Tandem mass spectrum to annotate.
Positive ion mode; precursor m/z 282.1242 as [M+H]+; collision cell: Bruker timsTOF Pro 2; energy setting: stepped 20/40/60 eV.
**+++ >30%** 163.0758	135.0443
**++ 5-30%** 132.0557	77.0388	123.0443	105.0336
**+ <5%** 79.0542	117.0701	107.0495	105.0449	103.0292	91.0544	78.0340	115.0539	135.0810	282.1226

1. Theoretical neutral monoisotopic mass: 281.1164
2. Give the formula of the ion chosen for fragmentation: C16H16N3O2+
3. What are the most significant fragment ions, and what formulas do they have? 163.0758 C10H11O2+; 135.0443 C8H7O2+; 132.0557 C7H6N3+; 123.0443 C7H7O2+; 117.0701 C9H9+; 105.0336 C7H5O+; 79.0542 C6H7+; 77.0388 C6H5+
4. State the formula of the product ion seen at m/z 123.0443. C7H7O2+
5. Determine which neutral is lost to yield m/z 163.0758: C6H5N3
6. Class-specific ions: 107.0495 = hydroxybenzyl; 91.0544 = benzyl/tropylium; 77.0388 = phenyl
7. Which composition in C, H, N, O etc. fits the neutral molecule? C16H15N3O2
8. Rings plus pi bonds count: 11
9. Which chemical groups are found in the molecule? aniline nitrogen, nitrile, benzene ring, pyridine
10. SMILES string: N#Cc1cccnc1NCc1ccc2c(c1)OCCCO2
